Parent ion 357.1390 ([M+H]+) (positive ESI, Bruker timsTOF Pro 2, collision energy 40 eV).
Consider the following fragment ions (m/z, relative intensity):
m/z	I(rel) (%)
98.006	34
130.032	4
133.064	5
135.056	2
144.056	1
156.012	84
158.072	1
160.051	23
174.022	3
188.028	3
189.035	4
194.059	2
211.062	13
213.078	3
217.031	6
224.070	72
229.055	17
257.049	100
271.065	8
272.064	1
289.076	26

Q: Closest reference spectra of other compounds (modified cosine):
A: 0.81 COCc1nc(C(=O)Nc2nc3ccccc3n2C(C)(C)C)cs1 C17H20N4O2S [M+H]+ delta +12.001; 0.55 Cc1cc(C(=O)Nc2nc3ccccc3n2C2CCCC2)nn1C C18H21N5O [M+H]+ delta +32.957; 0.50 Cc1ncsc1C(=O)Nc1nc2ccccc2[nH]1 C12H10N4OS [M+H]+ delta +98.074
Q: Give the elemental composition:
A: C18H20N4O2S
Q: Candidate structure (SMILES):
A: COCc1nc(C(=O)Nc2nc3ccccc3n2C2CCCC2)cs1
